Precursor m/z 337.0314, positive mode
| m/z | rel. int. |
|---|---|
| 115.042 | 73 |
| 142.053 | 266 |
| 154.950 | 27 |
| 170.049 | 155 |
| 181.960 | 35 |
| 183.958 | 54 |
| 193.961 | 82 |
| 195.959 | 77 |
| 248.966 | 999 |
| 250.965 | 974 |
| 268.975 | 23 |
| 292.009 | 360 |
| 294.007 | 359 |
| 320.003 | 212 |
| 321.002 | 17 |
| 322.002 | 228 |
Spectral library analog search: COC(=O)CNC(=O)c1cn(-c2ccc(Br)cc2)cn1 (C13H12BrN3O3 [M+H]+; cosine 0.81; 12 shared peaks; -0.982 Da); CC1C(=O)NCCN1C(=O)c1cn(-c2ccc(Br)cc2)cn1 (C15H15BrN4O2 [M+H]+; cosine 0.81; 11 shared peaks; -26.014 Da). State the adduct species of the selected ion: [M+H]+. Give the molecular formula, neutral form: C13H13BrN4O2. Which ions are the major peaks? 292.009 C12H11BrN3O+; 248.966 C10H6BrN2O+; 142.053 C9H6N2+. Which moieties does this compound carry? amide; benzene ring; imidazole; aryl bromide. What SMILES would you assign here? CN(CC(N)=O)C(=O)c1cn(-c2ccc(Br)cc2)cn1. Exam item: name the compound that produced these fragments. 2-{1-[1-(4-bromophenyl)-1H-imidazol-4-yl]-N-methylformamido}acetamide. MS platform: Bruker timsTOF Pro 2. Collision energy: 20/40/60 eV combined. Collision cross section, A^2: 171.5.
